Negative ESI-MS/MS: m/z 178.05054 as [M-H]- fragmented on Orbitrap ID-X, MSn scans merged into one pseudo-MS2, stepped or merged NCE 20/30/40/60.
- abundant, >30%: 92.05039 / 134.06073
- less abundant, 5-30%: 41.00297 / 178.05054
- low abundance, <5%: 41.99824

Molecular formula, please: C9H9NO3
Library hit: 4-Acetamidobenzoic acid
Structure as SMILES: c1cc(C(=O)O)ccc1NC(C)=O
